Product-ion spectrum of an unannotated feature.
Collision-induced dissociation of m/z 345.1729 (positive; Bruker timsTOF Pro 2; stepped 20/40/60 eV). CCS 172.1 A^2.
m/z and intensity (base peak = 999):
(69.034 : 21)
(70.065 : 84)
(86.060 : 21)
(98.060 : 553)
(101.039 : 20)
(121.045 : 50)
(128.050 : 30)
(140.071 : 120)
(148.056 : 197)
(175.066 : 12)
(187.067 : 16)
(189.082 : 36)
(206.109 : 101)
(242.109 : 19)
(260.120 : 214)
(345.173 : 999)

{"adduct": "[M+H]+", "formula": "C18H21FN4O2", "smiles": "Cc1nccn1-c1ccc(F)cc1CNC(=O)CCN1CCCC1=O"}
